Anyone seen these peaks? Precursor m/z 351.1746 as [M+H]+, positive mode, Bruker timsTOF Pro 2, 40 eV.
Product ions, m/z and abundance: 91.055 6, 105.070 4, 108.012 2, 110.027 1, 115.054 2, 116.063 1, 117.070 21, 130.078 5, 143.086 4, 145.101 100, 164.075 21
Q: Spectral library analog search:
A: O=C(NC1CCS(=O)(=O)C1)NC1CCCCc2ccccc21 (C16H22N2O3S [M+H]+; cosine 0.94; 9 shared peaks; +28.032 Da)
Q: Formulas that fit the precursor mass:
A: C15H27FN2O4S (-0.7 ppm), C18H26N2O3S (+2.6 ppm), C17H31ClO3S (-2.6 ppm), C14H26N2O8 (-4.5 ppm); 53 CHNOPSFCl formulas within 10 ppm
Q: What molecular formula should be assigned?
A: C18H26N2O3S
Q: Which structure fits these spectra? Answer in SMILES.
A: CC1C(C)S(=O)(=O)CCN1C(=O)NC1CCCCc2ccccc21
